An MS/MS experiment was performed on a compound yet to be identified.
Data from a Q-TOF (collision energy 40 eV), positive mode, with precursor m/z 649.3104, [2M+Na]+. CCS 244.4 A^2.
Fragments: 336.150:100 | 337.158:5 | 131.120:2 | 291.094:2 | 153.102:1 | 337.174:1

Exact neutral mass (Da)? 313.1602. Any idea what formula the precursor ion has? C30H42F4N6NaO4+. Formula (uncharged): C15H21F2N3O2. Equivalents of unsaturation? 6. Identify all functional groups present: alcohol; tertiary amine; urea; benzene ring; pyrrolidine; aryl fluoride. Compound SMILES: CC(NC(=O)N1CC(O)C(N(C)C)C1)c1ccc(F)cc1F. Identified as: (3S,4S)-N-[(1R)-1-(2,4-difluorophenyl)ethyl]-3-(dimethylamino)-4-hydroxypyrrolidine-1-carboxamide.
